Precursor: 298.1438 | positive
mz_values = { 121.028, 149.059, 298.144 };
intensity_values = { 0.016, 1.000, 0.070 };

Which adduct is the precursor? [M+H-H2O]+
Write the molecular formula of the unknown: C18H21NO4
What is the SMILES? CCOc1ccc(C(=O)NCC(O)(c2ccco2)C2CC2)cc1
Which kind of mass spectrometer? Orbitrap ID-X
Collision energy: NCE 15%
